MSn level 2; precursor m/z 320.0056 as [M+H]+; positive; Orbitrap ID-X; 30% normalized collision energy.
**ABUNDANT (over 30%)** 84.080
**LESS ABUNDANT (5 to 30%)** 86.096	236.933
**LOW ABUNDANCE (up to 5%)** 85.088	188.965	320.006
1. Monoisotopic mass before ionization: 318.9990
2. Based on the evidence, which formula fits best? C10H14BrN3O2S
3. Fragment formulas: 236.933 C5H6BrN2O2S+; 86.096 C5H12N+; 85.088 C5H11N+; 84.080 C5H10N+
4. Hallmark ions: 84.080 = tetrahydropyridinium (piperidine type)
5. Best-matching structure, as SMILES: Nc1ncc(Br)cc1S(=O)(=O)N1CCCCC1
